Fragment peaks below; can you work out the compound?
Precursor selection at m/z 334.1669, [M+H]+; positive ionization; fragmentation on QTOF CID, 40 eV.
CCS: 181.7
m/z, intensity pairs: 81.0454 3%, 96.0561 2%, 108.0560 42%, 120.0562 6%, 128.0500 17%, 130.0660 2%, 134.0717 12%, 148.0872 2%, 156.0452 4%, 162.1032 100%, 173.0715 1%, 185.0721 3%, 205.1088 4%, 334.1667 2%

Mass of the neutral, [M+H]+ basis: 334.1669 - 1.0073 = 333.1596 Da
The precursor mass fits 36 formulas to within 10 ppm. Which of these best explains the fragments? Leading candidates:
C16H20FN5O2 -1.4 ppm, 100%
C19H19N5O +2.0 ppm, 100%
C17H24N3O2P -3.0 ppm, 100%
C18H24ClN3O -3.5 ppm, 100%
Fragment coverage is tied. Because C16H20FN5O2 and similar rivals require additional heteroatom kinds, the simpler C19H19N5O is chosen (+2.0 ppm; RDBE 13).
Assign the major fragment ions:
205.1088 C10H13N4O+, loss of C9H7N
162.1032 C9H12N3+, loss of C10H8N2O
156.0452 C10H6NO+, loss of C9H14N4
134.0717 C7H8N3+, loss of C12H12N2O
128.0500 C9H6N+, loss of C10H14N4O
120.0562 C6H6N3+, loss of C13H14N2O
108.0560 C5H6N3+, loss of C14H14N2O
The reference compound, O=C(NCC1CCCN1c1cccnn1)c1ccc2ccccc2n1, has the formula C19H19N5O.
